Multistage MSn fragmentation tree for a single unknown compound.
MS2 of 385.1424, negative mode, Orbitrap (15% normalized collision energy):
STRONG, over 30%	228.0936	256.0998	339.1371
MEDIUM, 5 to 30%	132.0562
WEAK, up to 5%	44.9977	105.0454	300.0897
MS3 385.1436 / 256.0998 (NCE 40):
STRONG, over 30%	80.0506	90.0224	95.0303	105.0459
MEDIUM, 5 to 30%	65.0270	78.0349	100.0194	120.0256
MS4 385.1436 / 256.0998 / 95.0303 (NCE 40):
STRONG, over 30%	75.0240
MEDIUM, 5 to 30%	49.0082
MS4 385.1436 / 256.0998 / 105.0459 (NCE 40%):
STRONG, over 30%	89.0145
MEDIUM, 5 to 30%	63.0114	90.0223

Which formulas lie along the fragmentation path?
C18H18FN6O3-, minus C5H7NO3 gives C13H11FN5-, minus C7H7N5 gives C6H4F-
- Determine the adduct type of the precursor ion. [M+HCOO]-
- Based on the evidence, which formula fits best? C17H17FN6O
- Elucidated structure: Cn1cc(-c2cn(C(C(=O)NC3CC3)c3ccc(F)cc3)nn2)cn1
